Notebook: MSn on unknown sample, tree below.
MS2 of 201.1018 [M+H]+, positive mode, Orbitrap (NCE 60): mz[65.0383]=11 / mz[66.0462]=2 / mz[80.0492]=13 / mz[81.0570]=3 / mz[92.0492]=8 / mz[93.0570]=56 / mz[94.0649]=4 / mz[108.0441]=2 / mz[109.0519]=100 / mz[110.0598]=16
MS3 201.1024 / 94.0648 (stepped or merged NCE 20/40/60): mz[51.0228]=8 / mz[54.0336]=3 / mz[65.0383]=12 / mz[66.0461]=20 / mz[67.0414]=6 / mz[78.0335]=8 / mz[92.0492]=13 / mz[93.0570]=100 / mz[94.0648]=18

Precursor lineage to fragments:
C12H13N2O+, minus C6H5NO gives C6H8N+
Q: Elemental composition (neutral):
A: C12H12N2O
Q: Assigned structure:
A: Oc1ccccc1NCc1ccccn1
